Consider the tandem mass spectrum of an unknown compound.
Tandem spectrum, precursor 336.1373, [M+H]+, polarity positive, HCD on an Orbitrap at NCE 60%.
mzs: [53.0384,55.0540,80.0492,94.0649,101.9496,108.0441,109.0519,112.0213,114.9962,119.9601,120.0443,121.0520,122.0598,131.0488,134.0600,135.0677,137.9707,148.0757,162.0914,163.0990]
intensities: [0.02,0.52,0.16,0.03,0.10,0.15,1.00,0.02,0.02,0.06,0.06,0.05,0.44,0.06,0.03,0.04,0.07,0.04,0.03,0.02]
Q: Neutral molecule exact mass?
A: 335.1304
Q: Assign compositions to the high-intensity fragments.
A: 131.0488 C9H7O+; 109.0519 C6H7NO+; 108.0441 C6H6NO+; 80.0492 C5H6N+; 55.0540 C4H7+
Q: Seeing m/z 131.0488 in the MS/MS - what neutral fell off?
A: C7H15N3O2S
Q: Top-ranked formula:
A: C16H21N3O3S
Q: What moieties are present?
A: aniline nitrogen, sulfonamide, benzene ring, pyrazole
Q: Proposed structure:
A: n1(C2CCC2)nccc1S(=O)(=O)Nc1ccccc1OC(C)C
